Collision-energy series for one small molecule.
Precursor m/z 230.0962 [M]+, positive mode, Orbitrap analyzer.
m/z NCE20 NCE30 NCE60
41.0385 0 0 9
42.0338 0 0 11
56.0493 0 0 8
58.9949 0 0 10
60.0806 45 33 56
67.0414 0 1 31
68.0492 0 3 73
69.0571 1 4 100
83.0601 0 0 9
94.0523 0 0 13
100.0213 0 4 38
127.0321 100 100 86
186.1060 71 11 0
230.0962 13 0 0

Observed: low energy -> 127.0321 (C5H7N2S+) base peak; high energy -> 69.0571 (C4H7N+) base peak.
1. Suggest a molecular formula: C9H16N3O2S+
2. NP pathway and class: Alkaloids / Histidine alkaloids
3. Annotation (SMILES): C[N+](C)(C)C(Cc1c[nH]c(=S)[nH]1)C(=O)O
4. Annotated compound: trimethyl-[(2S)-1-oxidanyl-1-oxidanylidene-3-(2-sulfanylidene-1,3-dihydroimidazol-4-yl)propan-2-yl]azanium
5. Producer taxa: Caenorhabditis elegans
